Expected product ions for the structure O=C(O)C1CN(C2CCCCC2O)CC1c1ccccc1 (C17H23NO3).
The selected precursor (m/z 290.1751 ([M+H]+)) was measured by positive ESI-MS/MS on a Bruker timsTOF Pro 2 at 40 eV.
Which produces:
(79.0549,32%) "C6H7+"
(81.0707,71%) "C6H9+"
(91.0547,28%) "C7H7+"
(110.0969,19%) "C7H12N+"
(117.0705,38%) "C9H9+"
(127.0547,22%) "C10H7+"
(128.0621,13%) "C10H8+"
(129.0704,92%) "C10H9+"
(131.0861,25%) "C10H11+"
(144.0812,12%) "C10H10N+"
(145.0655,90%) "C10H9O+"
(146.0969,15%) "C10H12N+"
(156.0814,9%) "C11H10N+"
(157.0653,15%) "C11H9O+"
(174.0918,39%) "C11H12NO+"
(192.1026,9%) "C11H14NO2+"
(204.1025,26%) "C12H14NO2+"
(226.1595,12%) "C16H20N+"
(254.1547,13%) "C17H20NO+"
(272.1652,100%) "C17H22NO2+"
